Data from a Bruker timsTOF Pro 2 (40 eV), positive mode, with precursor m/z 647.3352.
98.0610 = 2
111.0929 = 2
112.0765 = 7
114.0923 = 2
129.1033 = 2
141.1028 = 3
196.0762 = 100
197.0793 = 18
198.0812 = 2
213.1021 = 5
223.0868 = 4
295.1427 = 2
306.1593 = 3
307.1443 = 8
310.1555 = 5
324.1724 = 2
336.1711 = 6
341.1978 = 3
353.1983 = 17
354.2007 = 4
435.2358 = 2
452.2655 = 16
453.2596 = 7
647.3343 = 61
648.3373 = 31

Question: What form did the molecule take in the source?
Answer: [2M+H]+
Question: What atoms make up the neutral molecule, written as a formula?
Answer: C19H21N3O2
Question: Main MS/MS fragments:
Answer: 307.1443 C19H19N2O2+, 196.0762 C13H10NO+, 112.0765 C6H10NO+
Question: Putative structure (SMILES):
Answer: O=C(NC1COC2(CNC2)C1)c1ccccc1Nc1ccccc1
